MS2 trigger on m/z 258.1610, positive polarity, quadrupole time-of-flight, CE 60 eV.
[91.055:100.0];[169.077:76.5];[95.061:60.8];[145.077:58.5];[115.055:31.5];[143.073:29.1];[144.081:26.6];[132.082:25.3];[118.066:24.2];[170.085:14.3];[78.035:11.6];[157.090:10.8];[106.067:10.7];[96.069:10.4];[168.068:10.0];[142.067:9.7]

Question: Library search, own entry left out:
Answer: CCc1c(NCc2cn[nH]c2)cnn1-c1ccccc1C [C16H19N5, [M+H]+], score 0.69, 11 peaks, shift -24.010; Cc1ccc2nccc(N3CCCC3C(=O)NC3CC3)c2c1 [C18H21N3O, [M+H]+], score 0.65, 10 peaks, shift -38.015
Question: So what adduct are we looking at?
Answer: [M+H]+
Question: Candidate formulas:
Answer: C7H21ClFN7 (+2.4 ppm), C15H19N3O (+3.5 ppm), C9H21F2N3O3 (-5.3 ppm), C10H19F4N3 (+8.6 ppm), C8H16FN9 (+9.5 ppm); 9 CHNOPSFCl formulas within 10 ppm
Question: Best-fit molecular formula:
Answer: C15H19N3O
Question: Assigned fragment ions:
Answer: 169.077 C11H9N2+; 95.061 C5H7N2+; 91.055 C7H7+
Question: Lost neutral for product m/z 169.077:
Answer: C4H11NO
Question: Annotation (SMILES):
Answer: CCC(=O)Nc1c(C)nn(-c2ccc(C)cc2)c1C
Question: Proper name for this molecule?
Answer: N-[3,5-dimethyl-1-(4-methylphenyl)-1H-pyrazol-4-yl]propanamide
